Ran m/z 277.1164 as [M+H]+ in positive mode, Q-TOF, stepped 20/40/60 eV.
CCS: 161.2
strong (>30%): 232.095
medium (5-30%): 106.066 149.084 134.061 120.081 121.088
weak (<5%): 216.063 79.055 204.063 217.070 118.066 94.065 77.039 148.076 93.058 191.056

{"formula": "C12H15F3N2O2", "groups": "amide; aniline nitrogen; benzene ring; trifluoromethyl", "smiles": "NC(=O)C(CC)Nc1cccc(OCC(F)(F)F)c1", "name": "2-{[3-(2,2,2-trifluoroethoxy)phenyl]amino}butanamide"}
